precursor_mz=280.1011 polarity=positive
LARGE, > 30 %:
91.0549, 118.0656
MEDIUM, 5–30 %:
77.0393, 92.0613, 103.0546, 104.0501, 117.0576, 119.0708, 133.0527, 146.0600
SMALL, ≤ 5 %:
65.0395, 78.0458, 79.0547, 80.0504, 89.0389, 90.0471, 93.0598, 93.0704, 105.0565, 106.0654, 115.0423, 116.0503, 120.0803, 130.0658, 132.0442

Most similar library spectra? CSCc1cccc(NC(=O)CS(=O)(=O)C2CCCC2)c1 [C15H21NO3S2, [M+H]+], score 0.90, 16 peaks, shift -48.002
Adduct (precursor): [M+H]+
Write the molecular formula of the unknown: C14H17NO3S
Suggested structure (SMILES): CN(Cc1csc2ccccc12)CC(C)(O)C(=O)O
Instrument: Bruker timsTOF Pro 2
CE: 60 eV
CCS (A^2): 167.0
